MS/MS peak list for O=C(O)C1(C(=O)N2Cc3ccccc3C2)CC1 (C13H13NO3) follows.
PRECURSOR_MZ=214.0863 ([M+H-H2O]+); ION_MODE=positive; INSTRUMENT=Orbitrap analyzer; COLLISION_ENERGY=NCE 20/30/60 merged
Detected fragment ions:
-----
41.0385  19 <C3H5+>
69.0333  33 <C4H5O+>
97.0283  100 <C5H5O2+>
118.0651  9 <C8H8N+>
146.0600  3 <C9H8NO+>
214.0866  29 <C13H12NO2+>
-----
